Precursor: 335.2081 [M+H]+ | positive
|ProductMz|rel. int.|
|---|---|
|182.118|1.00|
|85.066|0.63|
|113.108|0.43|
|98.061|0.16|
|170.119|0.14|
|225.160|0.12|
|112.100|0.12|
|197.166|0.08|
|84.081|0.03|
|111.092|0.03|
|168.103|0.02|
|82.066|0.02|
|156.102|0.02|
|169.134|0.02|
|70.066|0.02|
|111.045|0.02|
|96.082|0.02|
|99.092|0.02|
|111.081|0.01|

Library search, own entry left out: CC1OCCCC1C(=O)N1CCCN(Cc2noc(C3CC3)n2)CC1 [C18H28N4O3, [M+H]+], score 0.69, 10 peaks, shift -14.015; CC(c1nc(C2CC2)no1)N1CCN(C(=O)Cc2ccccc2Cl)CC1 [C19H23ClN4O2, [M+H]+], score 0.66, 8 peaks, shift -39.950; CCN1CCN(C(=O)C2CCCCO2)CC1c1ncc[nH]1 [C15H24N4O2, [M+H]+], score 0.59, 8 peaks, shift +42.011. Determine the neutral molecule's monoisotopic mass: 334.2005. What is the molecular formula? C17H26N4O3. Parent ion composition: C17H27N4O3+. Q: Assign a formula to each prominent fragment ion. 225.160 C12H21N2O2+, 197.166 C11H21N2O+, 182.118 C10H16NO2+, 170.119 C9H16NO2+, 113.108 C6H13N2+, 112.100 C6H12N2+, 98.061 C5H8NO+, 85.066 C5H9O+. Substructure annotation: amide; tertiary amine. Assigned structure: CC1CCOC1C(=O)N1CCCN(Cc2noc(C3CC3)n2)CC1. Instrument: Bruker timsTOF Pro 2. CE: 40 eV. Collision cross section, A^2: 177.7.
